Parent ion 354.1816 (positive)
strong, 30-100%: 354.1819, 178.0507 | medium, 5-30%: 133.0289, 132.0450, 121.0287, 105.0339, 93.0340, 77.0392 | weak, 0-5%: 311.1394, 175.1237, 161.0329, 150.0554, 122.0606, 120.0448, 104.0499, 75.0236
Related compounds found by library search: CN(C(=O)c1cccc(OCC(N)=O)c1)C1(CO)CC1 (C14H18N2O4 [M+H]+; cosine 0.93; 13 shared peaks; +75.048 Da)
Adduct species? [M+H]+
Which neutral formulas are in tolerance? C20H23N3O3 (+1.1 ppm), C14H29Cl2N5O (-1.7 ppm), C19H28ClNO3 (-4.1 ppm), C15H29F2N3S2 (-7.9 ppm); 46 CHNOPSFCl formulas within 10 ppm
Molecular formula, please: C20H23N3O3
Write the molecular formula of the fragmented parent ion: C20H24N3O3+
Putative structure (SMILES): Cc1cccc(N2CCN(C(=O)c3cccc(OCC(N)=O)c3)CC2)c1
Instrument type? Bruker timsTOF Pro 2
Energy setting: stepped 20/40/60 eV
Collision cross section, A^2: 186.8
